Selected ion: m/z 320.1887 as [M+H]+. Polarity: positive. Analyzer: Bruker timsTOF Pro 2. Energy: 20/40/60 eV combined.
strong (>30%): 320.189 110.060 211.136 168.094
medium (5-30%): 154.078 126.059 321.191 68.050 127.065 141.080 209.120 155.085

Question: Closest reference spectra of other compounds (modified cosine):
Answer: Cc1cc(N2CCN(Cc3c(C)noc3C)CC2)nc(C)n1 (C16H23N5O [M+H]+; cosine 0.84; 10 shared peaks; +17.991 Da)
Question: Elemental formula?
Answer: C16H22FN5O
Question: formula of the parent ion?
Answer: C16H23FN5O+
Question: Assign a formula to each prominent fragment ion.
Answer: 211.136 C10H16FN4+; 209.120 C10H14FN4+; 168.094 C8H11FN3+; 154.078 C7H9FN3+; 127.065 C6H8FN2+; 126.059 C6H7FN2+; 110.060 C6H8NO+; 68.050 C4H6N+
Question: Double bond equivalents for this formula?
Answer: 8
Question: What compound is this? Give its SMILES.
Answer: Fc1c(CC)ncnc1N1CCN(Cc2c(C)noc2C)CC1
